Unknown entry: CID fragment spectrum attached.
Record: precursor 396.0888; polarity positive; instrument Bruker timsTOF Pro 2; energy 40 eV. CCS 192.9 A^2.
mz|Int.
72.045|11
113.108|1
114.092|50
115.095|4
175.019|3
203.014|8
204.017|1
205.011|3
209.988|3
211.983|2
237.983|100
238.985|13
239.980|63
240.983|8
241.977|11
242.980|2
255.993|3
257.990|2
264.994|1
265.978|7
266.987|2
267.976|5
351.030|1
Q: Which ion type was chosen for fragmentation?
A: [M+H]+
Q: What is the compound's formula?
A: C18H19Cl2N3O3
Q: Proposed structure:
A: CN(C)C(=O)CCCNC(=O)c1cccc(Oc2ccc(Cl)c(Cl)c2)n1
